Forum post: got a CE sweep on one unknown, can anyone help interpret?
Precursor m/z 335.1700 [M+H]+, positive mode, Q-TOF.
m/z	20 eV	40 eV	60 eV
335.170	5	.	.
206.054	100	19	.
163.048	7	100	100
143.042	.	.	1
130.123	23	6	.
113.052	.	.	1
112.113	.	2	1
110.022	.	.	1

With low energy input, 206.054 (C7H7F3N3O+) is the prominent product ion; with high energy input, 163.048 (C6H6F3N2+) is.
Product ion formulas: 206.054 C7H7F3N3O+, 163.048 C6H6F3N2+, 130.123 C7H16NO+. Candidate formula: C14H21F3N4O2. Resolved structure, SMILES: CCC1CN(C(=O)NCc2nccn2CC(F)(F)F)CC(C)O1.
